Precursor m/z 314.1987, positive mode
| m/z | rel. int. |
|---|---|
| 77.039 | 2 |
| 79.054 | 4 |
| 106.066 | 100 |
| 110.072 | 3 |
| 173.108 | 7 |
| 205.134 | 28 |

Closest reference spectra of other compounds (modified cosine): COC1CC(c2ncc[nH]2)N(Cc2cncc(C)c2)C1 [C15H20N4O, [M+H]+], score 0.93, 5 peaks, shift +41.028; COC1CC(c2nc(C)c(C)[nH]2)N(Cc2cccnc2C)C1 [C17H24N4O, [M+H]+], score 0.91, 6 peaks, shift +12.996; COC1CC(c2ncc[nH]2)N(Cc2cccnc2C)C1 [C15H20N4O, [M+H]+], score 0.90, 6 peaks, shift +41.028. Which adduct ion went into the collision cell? [M+H]+. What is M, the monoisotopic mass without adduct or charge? 313.1903. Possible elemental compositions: C9H25ClFN9 (+2.8 ppm), C17H23N5O (+3.7 ppm), C13H28FNO6 (+4.3 ppm), C14H27N5OS (-7.0 ppm), C16H27NO5 (+8.0 ppm); 15 CHNOPSFCl formulas within 10 ppm. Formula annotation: C17H23N5O. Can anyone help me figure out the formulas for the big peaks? 205.134 C12H17N2O+, 173.108 C11H13N2+, 106.066 C7H8N+. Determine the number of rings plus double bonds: 9. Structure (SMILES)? COC1CC(c2nnc3n2CCC3)N(Cc2cccnc2C)C1. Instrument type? Bruker timsTOF Pro 2. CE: 40 eV. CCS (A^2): 168.8.
